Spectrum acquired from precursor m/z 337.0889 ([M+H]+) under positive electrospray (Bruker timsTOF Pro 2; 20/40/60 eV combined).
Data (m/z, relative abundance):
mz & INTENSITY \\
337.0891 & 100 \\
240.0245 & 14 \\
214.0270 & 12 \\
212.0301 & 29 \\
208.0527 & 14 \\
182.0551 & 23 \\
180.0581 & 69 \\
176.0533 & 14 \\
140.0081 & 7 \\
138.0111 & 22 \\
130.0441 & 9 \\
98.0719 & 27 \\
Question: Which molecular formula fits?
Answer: C15H17ClN4OS
Question: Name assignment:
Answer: 1-(2-chlorophenyl)-3-[(5-ethyl-4H-1,2,4-triazol-3-yl)sulfanyl]piperidin-2-one
Question: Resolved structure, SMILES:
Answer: CCc1nnc(SC2CCCN(c3ccccc3Cl)C2=O)[nH]1
